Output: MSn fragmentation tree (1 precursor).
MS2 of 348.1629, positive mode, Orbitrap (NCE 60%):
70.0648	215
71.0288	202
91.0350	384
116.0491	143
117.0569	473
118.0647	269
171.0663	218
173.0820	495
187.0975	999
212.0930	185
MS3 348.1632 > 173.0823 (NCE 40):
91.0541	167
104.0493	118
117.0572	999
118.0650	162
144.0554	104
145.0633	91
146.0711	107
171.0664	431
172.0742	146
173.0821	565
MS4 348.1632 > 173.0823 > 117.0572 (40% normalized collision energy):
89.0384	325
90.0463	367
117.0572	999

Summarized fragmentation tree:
C17H20F2N5O+ -(C8H11F2NO)-> C9H9N4+
adduct: [M+H]+
formula: C17H19F2N5O
name: 2,2-difluoro-1-{4-[3-(pyridin-3-yl)-1H-pyrazol-5-yl]piperazin-1-yl}pent-4-en-1-one
smiles: C=CCC(F)(F)C(=O)N1CCN(c2cc(-c3cccnc3)[nH]n2)CC1
